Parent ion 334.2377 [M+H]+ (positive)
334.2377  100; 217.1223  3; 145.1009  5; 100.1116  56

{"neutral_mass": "333.2304", "candidate_formulas": "C20H31NO3 (+0.1 ppm), C18H33F2NS (+0.7 ppm), C15H32ClN5O (+2.7 ppm), C14H32N5O2P (+3.2 ppm); 7 CHNOPSFCl formulas within 5 ppm", "formula": "C20H31NO3", "rdbe": "6", "class": "Benzene and substituted derivatives", "smiles": "CCN(CC)CCOCCOC(=O)C1(c2ccccc2)CCCC1", "name": "carbetapentane", "instrument": "Orbitrap ID-X", "collision_energy": "NCE 20"}
